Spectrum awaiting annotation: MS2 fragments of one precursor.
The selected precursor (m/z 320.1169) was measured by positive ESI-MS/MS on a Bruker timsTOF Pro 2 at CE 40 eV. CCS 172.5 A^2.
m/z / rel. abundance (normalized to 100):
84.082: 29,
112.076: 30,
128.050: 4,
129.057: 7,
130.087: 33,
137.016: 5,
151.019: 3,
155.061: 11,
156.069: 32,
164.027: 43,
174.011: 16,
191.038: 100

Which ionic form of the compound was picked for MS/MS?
[M+H]+
Enter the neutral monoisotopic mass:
319.1088
Ion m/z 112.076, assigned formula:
C6H10NO+
MolecularFormula:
C16H18ClN3O2
Sum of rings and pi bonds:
9
What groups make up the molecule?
carboxylic acid, tertiary amine, benzene ring, pyrrolidine, pyrazole, aryl chloride
2D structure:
CC1(C(=O)O)CCN(Cc2c[nH]nc2-c2cccc(Cl)c2)C1
Name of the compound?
1-{[3-(3-chlorophenyl)-1H-pyrazol-4-yl]methyl}-3-methylpyrrolidine-3-carboxylic acid
